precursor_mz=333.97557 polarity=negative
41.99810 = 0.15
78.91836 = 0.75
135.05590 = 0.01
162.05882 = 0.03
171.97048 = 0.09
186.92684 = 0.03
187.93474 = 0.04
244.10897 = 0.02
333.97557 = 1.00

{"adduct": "[M-H]-", "formula": "C11H14BrNO4S", "diagnostic_ions": "78.91836 = bromide, 41.99810 = cyanate", "smiles": "O=C(NS(=O)(=O)C1CCCCC1)c1coc(Br)c1", "instrument": "Orbitrap ID-X", "collision_energy": "merged NCE 20/45/60"}
